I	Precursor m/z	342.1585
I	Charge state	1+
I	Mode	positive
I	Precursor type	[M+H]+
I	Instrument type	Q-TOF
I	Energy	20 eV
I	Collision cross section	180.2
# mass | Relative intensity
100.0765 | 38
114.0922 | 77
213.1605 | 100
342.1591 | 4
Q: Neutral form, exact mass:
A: 341.1506
Q: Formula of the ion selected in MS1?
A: C16H25ClN3O3+
Q: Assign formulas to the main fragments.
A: 213.1605 C11H21N2O2+, 114.0922 C6H12NO+, 100.0765 C5H10NO+
Q: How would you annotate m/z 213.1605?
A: C11H21N2O2+
Q: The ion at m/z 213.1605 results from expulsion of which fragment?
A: C5H4ClNO
Q: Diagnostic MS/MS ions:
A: 100.0765 = methylene-morpholinium
Q: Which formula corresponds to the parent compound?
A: C16H24ClN3O3
Q: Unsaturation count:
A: 6
Q: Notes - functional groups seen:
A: amide, tertiary amine, pyridine, morpholine, aryl chloride
Q: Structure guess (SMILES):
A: CCC(C)(COc1ncccc1Cl)NC(=O)C1COCCN1C
